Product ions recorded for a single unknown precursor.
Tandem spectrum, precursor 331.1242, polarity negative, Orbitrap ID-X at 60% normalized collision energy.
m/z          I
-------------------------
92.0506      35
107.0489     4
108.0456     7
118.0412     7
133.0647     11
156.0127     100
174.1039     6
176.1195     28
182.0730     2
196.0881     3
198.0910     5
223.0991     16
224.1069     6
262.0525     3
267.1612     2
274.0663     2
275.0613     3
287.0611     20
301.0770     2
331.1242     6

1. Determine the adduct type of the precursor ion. [M-H]-
2. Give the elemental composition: C16H20N4O2S
3. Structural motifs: sulfonamide; pyridine; piperidine
4. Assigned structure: N(c1ccc(N2CCCCC2)nc1)S(=O)(=O)c1ccc(C)nc1
